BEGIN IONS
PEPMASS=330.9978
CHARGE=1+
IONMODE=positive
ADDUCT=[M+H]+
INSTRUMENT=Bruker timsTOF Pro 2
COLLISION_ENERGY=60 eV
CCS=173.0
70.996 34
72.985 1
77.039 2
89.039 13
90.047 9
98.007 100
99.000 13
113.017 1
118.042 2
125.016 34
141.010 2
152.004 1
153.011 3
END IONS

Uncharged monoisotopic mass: 329.9900. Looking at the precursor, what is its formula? C12H12ClN2O3S2+. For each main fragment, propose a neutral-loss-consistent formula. 125.016 C7H6Cl+, 98.007 C4H4NS+, 89.039 C7H5+. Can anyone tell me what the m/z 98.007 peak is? C4H4NS+. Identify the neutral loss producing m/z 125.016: C5H6N2O3S2. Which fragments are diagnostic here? 125.016 = chlorobenzyl. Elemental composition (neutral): C12H11ClN2O3S2. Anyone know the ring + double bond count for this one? 8. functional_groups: sulfonamide, benzene ring, thiazole, aryl chloride. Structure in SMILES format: O=S(=O)(NCc1cscn1)c1cc(Cl)cc2c1OCC2.
